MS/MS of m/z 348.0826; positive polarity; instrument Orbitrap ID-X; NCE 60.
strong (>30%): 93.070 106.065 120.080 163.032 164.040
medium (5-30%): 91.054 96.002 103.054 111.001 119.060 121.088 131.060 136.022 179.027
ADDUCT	[M+H]+
CANDIDATE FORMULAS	C16H12ClF2N5 (+1.1 ppm), C16H17N3O2S2 (-2.6 ppm), C10H16F3N3O5S (-2.7 ppm), C24H13NS (-4.5 ppm); 48 CHNOPSFCl formulas within 5 ppm
FORMULA	C16H17N3O2S2
RDBE	10
SMILES	CCc1ccc(NS(=O)(=O)c2cc(-c3ccn[nH]3)sc2C)cc1
